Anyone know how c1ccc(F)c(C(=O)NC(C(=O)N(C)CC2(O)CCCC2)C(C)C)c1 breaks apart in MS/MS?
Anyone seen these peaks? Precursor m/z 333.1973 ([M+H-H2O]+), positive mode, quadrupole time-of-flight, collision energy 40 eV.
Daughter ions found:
  81.070|66
  97.089|20
  112.113|64
  123.025|999
  194.098|245
Collision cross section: 176.3
